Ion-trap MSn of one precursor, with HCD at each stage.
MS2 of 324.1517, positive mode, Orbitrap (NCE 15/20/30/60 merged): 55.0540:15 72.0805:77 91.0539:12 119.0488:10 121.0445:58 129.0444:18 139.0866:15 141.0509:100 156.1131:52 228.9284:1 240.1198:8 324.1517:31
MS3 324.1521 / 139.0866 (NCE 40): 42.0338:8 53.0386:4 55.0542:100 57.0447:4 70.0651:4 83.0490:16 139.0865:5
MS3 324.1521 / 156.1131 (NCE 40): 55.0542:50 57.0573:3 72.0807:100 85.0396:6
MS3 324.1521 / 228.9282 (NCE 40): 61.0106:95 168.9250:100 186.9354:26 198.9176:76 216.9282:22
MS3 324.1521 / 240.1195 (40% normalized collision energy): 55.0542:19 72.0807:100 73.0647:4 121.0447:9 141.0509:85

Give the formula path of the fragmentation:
C16H20F2N3O2+, minus C9H9F2NO gives C7H11N2O+
C16H20F2N3O2+, minus C9H6F2O gives C7H14N3O+
C16H20F2N3O2+, minus C3H4N2O gives C13H16F2NO+
adduct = [M+H]+
formula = C16H19F2N3O2
smiles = Cc1noc(C(NC(=O)C(C)c2c(F)cccc2F)C(C)C)n1
